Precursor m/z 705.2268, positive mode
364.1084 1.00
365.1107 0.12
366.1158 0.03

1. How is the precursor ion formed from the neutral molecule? [2M+Na]+
2. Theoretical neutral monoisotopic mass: 341.1198
3. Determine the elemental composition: C18H19N3O2S
4. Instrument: Bruker timsTOF Pro 2
5. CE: 20 eV
6. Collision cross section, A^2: 254.9
